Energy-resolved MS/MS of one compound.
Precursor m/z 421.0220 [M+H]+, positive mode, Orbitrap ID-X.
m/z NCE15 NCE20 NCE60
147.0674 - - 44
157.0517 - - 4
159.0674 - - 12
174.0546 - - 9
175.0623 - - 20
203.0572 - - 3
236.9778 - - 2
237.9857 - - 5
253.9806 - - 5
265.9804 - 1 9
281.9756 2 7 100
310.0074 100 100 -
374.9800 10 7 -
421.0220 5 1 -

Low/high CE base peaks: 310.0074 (C13H13BrNO3+) / 281.9756 (C11H9BrNO3+).
Key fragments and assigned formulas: 374.9800 C16H12BrN2O2S+, 310.0074 C13H13BrNO3+, 281.9756 C11H9BrNO3+
Which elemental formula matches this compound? C18H17BrN2O3S
Structure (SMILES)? CCOC(=O)c1c(CSc2ccccn2)n(C)c2cc(Br)c(O)cc12
